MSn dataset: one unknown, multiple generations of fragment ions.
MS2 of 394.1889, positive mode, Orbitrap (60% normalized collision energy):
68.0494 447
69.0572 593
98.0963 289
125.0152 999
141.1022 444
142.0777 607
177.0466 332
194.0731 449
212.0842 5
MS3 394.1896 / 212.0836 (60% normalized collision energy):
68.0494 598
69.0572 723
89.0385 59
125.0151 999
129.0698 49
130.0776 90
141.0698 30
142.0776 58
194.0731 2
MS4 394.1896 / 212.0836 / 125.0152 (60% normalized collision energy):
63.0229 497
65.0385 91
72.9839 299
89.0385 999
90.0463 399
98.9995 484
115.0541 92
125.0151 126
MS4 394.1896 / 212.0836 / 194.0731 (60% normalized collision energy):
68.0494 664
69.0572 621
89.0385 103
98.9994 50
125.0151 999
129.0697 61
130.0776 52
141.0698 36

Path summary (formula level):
C20H29ClN3O3+, minus C9H14N2O2 gives C11H15ClNO+, minus C4H9NO gives C7H6Cl+
C20H29ClN3O3+, minus C9H14N2O2 gives C11H15ClNO+, minus H2O gives C11H13ClN+
Adduct	[M+H]+
Formula	C20H28ClN3O3
Smiles	CC(=O)N1CCC(CNC(=O)N2CCC(O)(Cc3cccc(Cl)c3)C2)CC1
Name	N-[(1-acetylpiperidin-4-yl)methyl]-3-[(3-chlorophenyl)methyl]-3-hydroxypyrrolidine-1-carboxamide
